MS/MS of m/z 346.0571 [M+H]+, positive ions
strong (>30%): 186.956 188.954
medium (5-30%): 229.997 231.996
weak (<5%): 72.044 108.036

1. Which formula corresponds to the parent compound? C13H17BrFN3O2
2. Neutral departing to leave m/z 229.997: C4H8N2O2
3. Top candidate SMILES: N(C)C(=O)NC(=O)CCN(C)Cc1cc(Br)ccc1F
4. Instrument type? Bruker timsTOF Pro 2
5. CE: 40 eV
6. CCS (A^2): 168.3
